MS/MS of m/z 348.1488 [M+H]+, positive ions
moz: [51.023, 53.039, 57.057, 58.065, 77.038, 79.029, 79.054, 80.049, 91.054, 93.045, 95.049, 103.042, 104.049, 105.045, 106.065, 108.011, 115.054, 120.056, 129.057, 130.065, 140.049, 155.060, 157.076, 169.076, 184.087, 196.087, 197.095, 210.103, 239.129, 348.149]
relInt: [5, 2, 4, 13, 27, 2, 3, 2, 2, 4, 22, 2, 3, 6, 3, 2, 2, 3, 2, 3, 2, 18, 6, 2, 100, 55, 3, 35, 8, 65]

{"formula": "C16H21N5O2S", "fragments": "210.103 C13H12N3+; 196.087 C12H10N3+; 184.087 C11H10N3+; 155.060 C10H7N2+; 77.038 C6H5+", "smiles": "CN(C)S(=O)(=O)N(C)C1CN(c2ccc(-c3ccccc3)nn2)C1", "instrument": "Orbitrap ID-X, MSn scans merged into one pseudo-MS2", "collision_energy": "merged NCE 20/40/45/60"}
